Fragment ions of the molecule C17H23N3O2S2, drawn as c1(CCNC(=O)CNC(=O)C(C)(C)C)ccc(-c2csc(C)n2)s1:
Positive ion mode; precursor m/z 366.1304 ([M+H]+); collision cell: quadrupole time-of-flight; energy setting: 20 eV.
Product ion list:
peakList <- data.frame(moz = c(114.092, 142.087, 208.025, 225.052, 348.120, 366.131),
  height = c(0.02, 0.08, 0.34, 1.00, 0.03, 0.40))
Ion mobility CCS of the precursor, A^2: 179.0
